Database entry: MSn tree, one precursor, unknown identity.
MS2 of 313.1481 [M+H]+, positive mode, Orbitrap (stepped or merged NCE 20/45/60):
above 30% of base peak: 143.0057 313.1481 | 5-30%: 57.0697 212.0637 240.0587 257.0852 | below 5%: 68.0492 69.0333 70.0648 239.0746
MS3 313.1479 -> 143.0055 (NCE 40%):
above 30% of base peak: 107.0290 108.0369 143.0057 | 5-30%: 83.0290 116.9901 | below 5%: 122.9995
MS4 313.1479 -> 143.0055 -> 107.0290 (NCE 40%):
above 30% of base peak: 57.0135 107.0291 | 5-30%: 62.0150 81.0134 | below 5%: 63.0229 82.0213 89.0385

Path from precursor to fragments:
C16H23ClFN2O+ -(C9H18N2O)-> C7H5ClF+ -(ClH)-> C7H4F+
formula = C16H22ClFN2O
smiles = CC(C)(C)NC(=O)C1CCN(Cc2c(F)cccc2Cl)C1
